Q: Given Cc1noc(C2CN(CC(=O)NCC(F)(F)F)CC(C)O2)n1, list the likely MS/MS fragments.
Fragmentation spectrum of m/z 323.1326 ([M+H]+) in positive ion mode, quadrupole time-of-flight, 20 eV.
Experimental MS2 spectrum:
+++, above 30% of base peak | 323.133 [C12H18F3N4O3+], 196.108 [C9H14N3O2+]
++, 5-30% | 239.100 [C9H14F3N2O2+], 209.090 [C8H12F3N2O+], 265.091 [C9H12F3N4O2+]
+, below 5% | 112.076 [C6H10NO+], 181.059 [C6H8F3N2O+], 156.077 [C6H10N3O2+]
